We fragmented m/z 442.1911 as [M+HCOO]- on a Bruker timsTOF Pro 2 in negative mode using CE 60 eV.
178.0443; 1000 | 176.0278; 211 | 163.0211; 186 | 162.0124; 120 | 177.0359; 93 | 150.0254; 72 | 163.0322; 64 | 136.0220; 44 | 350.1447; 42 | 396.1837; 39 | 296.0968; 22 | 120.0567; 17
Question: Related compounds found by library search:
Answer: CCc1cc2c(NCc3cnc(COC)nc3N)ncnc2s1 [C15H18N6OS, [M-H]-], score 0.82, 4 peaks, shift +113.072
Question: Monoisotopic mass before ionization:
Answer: 397.1936
Question: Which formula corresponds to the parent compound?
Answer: C21H27N5OS
Question: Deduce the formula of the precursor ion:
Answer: C22H28N5O3S-
Question: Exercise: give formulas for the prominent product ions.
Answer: 396.1837 C21H26N5OS-, 350.1447 C19H20N5S-, 178.0443 C8H8N3S-, 176.0278 C8H6N3S-, 163.0322 C8H7N2S-, 162.0124 C7H4N3S-, 150.0254 C7H6N2S-
Question: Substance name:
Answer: 2-(1-{5-[({6-ethylthieno[2,3-d]pyrimidin-4-yl}amino)methyl]pyridin-2-yl}piperidin-2-yl)ethan-1-ol
Question: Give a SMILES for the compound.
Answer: CCc1cc2c(NCc3ccc(N4CCCCC4CCO)nc3)ncnc2s1
